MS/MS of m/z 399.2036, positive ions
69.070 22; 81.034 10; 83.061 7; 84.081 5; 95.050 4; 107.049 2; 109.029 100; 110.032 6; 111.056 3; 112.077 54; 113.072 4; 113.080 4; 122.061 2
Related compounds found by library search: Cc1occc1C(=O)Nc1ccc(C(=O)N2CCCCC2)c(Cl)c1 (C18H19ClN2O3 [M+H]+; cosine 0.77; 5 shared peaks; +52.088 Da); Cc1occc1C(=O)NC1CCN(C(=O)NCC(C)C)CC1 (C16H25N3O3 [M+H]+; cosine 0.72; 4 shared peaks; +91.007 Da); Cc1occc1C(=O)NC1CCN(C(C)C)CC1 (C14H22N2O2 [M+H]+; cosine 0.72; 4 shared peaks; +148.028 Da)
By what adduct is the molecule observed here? [M+H]+
Elemental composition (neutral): C21H26N4O4
Any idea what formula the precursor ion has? C21H27N4O4+
Which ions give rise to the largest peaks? 112.077 C6H10NO+; 109.029 C6H5O2+; 69.070 C5H9+
Motif-indicating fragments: 84.081 = tetrahydropyridinium (piperidine type)
Compound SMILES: O=C(c1ccc(Cn2ccccc2=O)o1)N1CCN(C(=O)N2CCCCC2)CC1
Instrument: Bruker timsTOF Pro 2
CE: 60 eV
Collision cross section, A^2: 189.0
